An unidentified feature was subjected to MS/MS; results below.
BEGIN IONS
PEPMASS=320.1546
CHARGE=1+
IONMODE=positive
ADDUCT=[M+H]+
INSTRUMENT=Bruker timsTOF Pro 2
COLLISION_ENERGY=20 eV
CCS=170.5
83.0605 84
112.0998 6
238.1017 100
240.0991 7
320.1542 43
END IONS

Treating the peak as [M+H]+ leaves a neutral of 320.1546 - 1.0073 = 319.1473 Da.
31 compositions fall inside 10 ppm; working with C15H21N5OS (+2.0 ppm; RDBE 8).
Peak-by-peak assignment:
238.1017 C11H16N3OS+, loss of C4H6N2
112.0998 C6H12N2+, loss of C9H10N3OS
83.0605 C4H7N2+, loss of C11H15N3OS
Match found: C15H21N5OS / CCN1CCN(C(=O)c2csnc2C)CC1c1nccn1C
